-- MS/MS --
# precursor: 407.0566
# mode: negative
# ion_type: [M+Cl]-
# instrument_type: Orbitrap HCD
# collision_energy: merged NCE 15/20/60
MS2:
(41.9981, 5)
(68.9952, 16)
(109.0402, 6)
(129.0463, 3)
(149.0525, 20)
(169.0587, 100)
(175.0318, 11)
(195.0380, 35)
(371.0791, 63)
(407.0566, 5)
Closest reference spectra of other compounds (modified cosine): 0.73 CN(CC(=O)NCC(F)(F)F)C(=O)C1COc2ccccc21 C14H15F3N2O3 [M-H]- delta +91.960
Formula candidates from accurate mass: C17H19ClF2N2OS (-0.7 ppm), C15H15F3N4O2S (+1.1 ppm), C12H16F4N4O3S (-1.9 ppm), C12H22ClF4O4P (-2.3 ppm); 75 CHNOPSFCl formulas within 5 ppm
Proposed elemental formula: C15H15F3N4O2S
Best-matching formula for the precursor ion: C15H15ClF3N4O2S-
Which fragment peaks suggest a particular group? 41.9981 = cyanate
What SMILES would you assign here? CC(NC(=O)Nc1csnc1-c1ccccc1)C(=O)NCC(F)(F)F
